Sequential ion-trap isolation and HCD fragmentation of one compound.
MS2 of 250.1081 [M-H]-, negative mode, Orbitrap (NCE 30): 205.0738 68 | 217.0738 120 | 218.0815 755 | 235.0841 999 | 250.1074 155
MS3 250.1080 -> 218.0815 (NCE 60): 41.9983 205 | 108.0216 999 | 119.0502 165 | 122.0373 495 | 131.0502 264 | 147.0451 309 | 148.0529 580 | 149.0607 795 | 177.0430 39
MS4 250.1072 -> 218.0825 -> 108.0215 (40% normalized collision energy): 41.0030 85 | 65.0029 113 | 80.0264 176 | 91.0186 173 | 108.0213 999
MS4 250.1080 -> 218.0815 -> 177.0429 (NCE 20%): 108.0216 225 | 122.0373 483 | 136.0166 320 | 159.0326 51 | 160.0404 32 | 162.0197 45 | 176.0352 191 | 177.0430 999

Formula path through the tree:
C13H16NO4- -(CH4O)-> C12H12NO3- -(C3H5)-> C9H7NO3-
FORMULA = C13H17NO4
CLASS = Benzoic acids and derivatives
SMILES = C=CCc1cc(OC)c(O)c(C(=O)NCCO)c1
NAME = Alibendol
